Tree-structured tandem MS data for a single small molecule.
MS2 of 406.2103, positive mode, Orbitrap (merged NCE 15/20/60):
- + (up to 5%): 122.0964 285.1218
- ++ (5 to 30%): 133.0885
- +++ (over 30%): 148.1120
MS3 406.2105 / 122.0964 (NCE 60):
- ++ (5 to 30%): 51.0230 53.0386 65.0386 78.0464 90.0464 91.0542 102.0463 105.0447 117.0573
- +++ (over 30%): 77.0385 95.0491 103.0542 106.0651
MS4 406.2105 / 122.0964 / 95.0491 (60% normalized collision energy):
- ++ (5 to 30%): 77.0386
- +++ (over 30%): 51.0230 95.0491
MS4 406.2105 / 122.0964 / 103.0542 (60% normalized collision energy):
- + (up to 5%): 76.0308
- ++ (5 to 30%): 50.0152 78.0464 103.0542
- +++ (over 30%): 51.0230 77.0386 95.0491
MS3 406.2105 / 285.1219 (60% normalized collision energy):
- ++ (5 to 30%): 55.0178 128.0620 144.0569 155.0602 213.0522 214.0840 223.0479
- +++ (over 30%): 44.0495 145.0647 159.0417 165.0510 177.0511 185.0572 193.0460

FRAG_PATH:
C22H27F3N3O+, minus C14H15F3N2O gives C8H12N+, minus H5N gives C8H7+
C22H27F3N3O+, minus C8H11N gives C14H16F3N2O+
1. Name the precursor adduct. [M+H]+
2. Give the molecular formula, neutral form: C22H26F3N3O
3. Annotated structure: CC(NC(=O)C1CNCC1c1ccc(C(F)(F)F)cc1)c1ccc(N(C)C)cc1
